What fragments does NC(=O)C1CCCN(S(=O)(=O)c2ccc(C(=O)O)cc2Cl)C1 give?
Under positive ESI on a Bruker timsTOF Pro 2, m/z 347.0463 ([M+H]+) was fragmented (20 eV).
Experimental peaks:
302.0256; I=100 <C12H13ClNO4S+> / 330.0163; I=8 / 303.0209; I=6 <C11H12ClN2O4S+> / 332.0187; I=5 / 347.0448; I=5 <C13H16ClN2O5S+> / 247.9772; I=5 <C8H7ClNO4S+>
111.0698; I=2 <C6H9NO+>
